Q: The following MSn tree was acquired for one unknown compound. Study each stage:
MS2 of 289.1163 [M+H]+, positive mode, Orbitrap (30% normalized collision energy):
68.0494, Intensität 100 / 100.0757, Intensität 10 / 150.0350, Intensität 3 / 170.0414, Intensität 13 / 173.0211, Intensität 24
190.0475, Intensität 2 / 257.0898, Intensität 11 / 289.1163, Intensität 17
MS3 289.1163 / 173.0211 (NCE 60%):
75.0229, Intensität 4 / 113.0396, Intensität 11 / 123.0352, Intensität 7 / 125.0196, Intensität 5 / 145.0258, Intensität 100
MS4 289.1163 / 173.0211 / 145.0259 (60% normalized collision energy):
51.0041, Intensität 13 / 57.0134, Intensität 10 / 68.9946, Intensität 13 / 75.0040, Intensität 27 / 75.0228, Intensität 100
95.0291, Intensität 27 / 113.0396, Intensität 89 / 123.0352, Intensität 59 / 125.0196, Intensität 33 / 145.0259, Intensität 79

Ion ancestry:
C13H16F3N2O2+, minus C5H12N2O gives C8H4F3O+, minus CO gives C7H4F3+
formula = C13H15F3N2O2
smiles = COC1CNCC1NC(=O)c1ccccc1C(F)(F)F
